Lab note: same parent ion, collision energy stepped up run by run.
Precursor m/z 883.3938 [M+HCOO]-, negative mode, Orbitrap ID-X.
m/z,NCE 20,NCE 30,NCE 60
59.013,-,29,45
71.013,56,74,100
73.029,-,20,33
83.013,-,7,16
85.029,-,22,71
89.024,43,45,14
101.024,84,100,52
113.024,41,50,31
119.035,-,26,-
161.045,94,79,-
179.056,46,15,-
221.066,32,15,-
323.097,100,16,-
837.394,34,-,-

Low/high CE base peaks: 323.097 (C12H19O10-) / 71.013 (C3H3O2-).
- Neutral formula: C42H62O17
- Natural-product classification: Terpenoids > Steroids > Cardenolides
- Candidate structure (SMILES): COC1CC(OC2CCC3(C)C(CCC45OC46CC=C(C4=CC(=O)OC4)C6(C)CCC35)C2)OC(C)C1OC1OC(COC2OC(CO)C(O)C(O)C2O)C(O)C(O)C1O
- Give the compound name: Dehydroadynerigenin beta-neritrioside
- Producer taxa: Nerium oleander
